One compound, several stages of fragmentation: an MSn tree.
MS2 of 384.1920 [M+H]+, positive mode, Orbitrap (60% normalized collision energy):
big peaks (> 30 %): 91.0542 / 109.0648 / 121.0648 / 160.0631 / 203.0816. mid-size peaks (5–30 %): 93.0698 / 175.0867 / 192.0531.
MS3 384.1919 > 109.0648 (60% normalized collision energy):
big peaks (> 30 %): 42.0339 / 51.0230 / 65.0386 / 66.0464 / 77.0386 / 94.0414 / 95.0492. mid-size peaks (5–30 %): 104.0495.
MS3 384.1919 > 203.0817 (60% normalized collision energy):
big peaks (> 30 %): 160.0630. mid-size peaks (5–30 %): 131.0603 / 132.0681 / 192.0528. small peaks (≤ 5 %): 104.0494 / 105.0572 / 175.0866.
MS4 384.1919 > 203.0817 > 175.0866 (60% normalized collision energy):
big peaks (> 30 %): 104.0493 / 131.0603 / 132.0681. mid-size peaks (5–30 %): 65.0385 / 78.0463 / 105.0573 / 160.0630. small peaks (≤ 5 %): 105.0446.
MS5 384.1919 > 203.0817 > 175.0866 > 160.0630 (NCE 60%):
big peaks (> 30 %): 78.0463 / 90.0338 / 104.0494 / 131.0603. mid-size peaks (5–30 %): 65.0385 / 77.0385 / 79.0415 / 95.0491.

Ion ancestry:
C21H26N3O4+ -(C14H17N3O3)-> C7H9O+
C21H26N3O4+ -(C10H15NO2)-> C11H11N2O2+ -(CO)-> C10H11N2O+ -(CH3)-> C9H8N2O+
{"formula": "C21H25N3O4", "smiles": "COc1ccccc1CN(CCO)C(=O)c1ccc2c(c1)NC(=O)C(C)N2C"}
